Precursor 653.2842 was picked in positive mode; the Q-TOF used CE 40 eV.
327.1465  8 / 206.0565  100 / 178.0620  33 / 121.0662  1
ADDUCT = [2M+H]+
NEUTRAL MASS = 326.1379
FORMULA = C17H18N4O3
SMILES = Cc1ccc(NC(=O)Cn2c(=O)c(C#N)c(C)n(C)c2=O)c(C)c1
